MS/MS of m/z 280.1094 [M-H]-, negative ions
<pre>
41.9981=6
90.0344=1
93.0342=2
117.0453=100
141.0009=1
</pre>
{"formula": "C16H15N3O2", "groups": "alcohol; nitrile; urea; benzene ring", "smiles": "N#Cc1ccc(NC(=O)NCC(O)c2ccccc2)cc1", "instrument": "Orbitrap ID-X", "collision_energy": "NCE 60%"}
